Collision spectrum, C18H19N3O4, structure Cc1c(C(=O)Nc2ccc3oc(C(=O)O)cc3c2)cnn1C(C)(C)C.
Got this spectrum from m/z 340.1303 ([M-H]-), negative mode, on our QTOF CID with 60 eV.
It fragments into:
81.0458, 32
102.0342, 3
131.0376, 100
132.0452, 51
158.0241, 23
CCS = 208.7
